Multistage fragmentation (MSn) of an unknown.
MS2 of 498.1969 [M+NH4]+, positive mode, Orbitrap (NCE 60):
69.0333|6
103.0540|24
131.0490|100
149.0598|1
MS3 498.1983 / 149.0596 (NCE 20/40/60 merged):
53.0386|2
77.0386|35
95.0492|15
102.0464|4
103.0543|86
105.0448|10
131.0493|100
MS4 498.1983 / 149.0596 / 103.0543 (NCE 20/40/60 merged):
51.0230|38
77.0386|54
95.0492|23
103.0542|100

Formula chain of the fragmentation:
C23H32NO11+, minus C14H23NO9 gives C9H9O2+, minus CH2O2 gives C8H7+
Formula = C23H28O11
Smiles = COC(=O)C1=CC(O)C(O)C(OC2OC(CO)C(O)C(O)C2OC(=O)C=Cc2ccccc2)C1
